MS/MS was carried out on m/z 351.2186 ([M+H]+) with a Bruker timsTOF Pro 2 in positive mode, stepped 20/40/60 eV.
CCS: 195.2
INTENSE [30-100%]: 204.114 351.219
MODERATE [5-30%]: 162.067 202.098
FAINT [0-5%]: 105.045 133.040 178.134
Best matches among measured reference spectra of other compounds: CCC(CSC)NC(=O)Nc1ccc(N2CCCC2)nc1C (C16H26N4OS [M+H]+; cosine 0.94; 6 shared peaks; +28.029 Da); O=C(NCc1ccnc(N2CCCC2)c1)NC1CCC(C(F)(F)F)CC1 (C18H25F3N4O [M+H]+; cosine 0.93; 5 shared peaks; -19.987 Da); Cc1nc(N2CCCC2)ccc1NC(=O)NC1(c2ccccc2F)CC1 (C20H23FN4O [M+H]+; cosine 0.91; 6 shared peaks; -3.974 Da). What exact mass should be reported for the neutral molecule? 350.2107. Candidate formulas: C21H26N4O (+1.9 ppm), C19H31N2O2P (-2.8 ppm), C18H32F2O2S (+6.3 ppm); 27 CHNOPSFCl formulas within 10 ppm. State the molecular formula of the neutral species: C21H26N4O. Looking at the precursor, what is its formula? C21H27N4O+. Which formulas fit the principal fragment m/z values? 204.114 C11H14N3O+; 202.098 C11H12N3O+; 178.134 C10H16N3+; 162.067 C8H8N3O+; 133.040 C7H5N2O+. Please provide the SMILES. C1c2ccccc2CC1(C)NC(=O)Nc1ccc(N2CCCC2)nc1C.
